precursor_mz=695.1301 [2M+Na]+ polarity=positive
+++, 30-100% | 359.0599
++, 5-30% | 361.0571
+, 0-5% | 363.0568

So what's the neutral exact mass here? 336.0699
Elemental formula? C16H17ClN2O2S
MS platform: Bruker timsTOF Pro 2
Collision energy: 20 eV
CCS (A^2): 251.0
